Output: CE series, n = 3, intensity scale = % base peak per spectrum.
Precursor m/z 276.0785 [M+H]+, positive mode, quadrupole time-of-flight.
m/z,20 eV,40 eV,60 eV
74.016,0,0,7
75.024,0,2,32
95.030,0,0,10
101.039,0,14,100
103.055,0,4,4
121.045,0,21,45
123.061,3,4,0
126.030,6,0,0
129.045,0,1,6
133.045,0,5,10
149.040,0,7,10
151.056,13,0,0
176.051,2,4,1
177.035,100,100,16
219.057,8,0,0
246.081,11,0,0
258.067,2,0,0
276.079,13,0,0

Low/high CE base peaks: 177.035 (C10H6FO2+) / 101.039 (C8H5+).
1. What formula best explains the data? C13H10FN3O3
2. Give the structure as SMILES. Cc1nonc1NC(=O)c1oc2ccc(F)cc2c1C
